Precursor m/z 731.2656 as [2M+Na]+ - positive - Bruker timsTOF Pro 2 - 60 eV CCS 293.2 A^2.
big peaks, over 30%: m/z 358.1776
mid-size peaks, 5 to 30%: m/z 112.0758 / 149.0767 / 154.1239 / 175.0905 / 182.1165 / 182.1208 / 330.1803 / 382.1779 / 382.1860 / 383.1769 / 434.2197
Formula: C20H19FN2O3. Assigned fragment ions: 112.0758 C6H10NO+. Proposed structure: O=C(C1CCCN1C(=O)c1ccccc1O)N1CCc2c(F)cccc21. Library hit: 2-[2-(4-fluoro-2,3-dihydro-1H-indole-1-carbonyl)pyrrolidine-1-carbonyl]phenol.
